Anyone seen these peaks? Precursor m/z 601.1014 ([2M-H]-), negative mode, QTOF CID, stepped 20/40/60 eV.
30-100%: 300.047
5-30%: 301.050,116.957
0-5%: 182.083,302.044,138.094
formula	C13H16ClNO3S
groups	carboxylic acid; amide; piperidine; thiophene; aryl chloride
smiles	O=C(O)CCC1CCCN(C(=O)c2sccc2Cl)C1
